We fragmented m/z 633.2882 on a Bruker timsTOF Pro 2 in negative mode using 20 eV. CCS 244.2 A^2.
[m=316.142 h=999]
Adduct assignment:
[2M-H]-
Exact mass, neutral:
317.1488
Which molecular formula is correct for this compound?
C15H19N5O3
What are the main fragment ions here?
316.142 C15H18N5O3-
